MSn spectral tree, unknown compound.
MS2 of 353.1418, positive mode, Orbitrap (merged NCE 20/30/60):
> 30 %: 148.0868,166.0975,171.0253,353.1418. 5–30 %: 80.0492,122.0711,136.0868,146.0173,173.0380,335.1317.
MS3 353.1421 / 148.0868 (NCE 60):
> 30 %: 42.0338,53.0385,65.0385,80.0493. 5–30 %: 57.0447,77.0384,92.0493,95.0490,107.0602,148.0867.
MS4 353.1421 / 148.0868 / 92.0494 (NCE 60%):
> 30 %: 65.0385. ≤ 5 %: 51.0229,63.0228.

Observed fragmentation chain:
C16H19F2N4O3+, minus C8H9F2NO3 gives C8H10N3+, minus C2H4N2 gives C6H6N+
- Ionized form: [M+H]+
- State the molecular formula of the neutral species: C16H18F2N4O3
- Predicted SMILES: COc1ccc(F)c(C(=O)NCC2CCC(c3n[nH]c(C)n3)O2)c1F
